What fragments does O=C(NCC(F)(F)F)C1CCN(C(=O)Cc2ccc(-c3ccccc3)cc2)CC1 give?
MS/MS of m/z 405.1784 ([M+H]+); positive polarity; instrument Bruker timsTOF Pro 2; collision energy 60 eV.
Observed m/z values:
84.0811:209 C5H10N+; 94.0659:69; 112.0764:221 C6H10NO+; 152.0630:137; 165.0706:142; 166.0763:74 C13H10+; 167.0862:1000
Ion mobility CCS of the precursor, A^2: 201.2
